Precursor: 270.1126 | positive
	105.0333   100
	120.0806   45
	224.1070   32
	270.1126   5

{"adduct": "[M+H]+", "formula": "C16H15NO3", "neutral_losses": "CH2O2 (formic acid (or H2O + CO)) to 224.1070", "groups": "carboxylic acid; amide; benzene ring", "smiles": "c1cccc(C(=O)NC(Cc2ccccc2)C(=O)O)c1", "name": "N-Benzoyl-l-phenylalanine", "instrument": "Orbitrap ID-X", "collision_energy": "NCE 15%"}
